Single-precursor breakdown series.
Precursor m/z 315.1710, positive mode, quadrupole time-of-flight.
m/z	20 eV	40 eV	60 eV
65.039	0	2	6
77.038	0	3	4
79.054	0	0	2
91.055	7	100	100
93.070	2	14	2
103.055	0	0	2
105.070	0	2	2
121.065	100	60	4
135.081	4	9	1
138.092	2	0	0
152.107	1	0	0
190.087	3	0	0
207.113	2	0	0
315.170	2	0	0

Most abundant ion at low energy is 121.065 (C8H9O+); at high energy it is 91.055 (C7H7+).
What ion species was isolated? [M+H]+. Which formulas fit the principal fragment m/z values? 121.065 C8H9O+; 93.070 C7H9+; 91.055 C7H7+. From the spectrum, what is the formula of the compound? C18H22N2O3. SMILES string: COc1ccc(CCNC(=O)NCc2ccccc2OC)cc1.
